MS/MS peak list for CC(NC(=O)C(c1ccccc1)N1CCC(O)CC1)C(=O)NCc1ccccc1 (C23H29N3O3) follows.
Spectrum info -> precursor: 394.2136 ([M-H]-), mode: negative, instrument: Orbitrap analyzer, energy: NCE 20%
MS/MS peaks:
>30%: 203.0821 [C11H11N2O2-]; 394.2137 [C23H28N3O3-]
5-30%: 177.1029 [C10H13N2O-]; 348.2100
<5%: 190.1235 [C12H16NO-]
